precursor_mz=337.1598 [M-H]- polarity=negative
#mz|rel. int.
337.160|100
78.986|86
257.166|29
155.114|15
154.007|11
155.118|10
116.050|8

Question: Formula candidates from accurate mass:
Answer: C17H23F5O (+0.5 ppm), C17H26N2O3S (+2.0 ppm), C18H19FN6 (+4.6 ppm); 44 CHNOPSFCl formulas within 10 ppm
Question: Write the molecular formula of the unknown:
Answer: C17H26N2O3S
Question: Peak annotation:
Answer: 257.166 C16H21N2O-, 155.118 C8H15N2O-, 116.050 C8H6N-, 78.986 CH3O2S-
Question: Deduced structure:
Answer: CS(=O)(=O)Cc1ccccc1CNC(=O)CCC1CCNCC1
Question: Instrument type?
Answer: Bruker timsTOF Pro 2
Question: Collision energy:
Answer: stepped 20/40/60 eV
Question: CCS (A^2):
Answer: 181.4
